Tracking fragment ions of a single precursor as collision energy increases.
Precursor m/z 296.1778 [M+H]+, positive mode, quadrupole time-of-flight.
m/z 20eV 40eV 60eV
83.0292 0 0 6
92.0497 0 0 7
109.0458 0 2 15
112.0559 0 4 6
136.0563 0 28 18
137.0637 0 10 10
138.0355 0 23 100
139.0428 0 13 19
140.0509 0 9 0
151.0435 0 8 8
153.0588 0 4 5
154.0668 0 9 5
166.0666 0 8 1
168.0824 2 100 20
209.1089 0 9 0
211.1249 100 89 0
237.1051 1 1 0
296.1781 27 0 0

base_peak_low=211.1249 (C11H16FN2O+); base_peak_high=138.0355 (C7H5FNO+)
Question: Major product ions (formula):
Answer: 211.1249 C11H16FN2O+, 168.0824 C9H11FNO+, 139.0428 C7H6FNO+, 138.0355 C7H5FNO+, 136.0563 C8H7FN+, 109.0458 C7H6F+
Question: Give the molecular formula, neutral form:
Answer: C15H22FN3O2
Question: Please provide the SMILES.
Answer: CCC(N)C(=O)N1CCN(c2ccc(F)cc2OC)CC1
